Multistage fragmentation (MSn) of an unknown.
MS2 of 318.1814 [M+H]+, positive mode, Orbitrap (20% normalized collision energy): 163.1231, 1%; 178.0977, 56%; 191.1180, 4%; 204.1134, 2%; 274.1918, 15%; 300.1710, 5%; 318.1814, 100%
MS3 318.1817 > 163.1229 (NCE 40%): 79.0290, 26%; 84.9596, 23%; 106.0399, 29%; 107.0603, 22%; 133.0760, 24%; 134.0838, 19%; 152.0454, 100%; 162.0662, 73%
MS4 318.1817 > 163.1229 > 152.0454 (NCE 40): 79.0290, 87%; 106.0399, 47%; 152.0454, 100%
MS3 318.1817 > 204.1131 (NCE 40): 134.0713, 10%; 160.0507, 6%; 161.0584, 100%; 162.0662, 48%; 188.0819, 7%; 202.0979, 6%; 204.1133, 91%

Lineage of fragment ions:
C17H24N3O3+ -(C6H10O2)-> C11H14N3O+
- Based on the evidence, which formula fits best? C17H23N3O3
- Report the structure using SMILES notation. CC(C)Cc1ncc(NC(=O)C2(C(=O)O)CC3(CCC3)C2)cn1
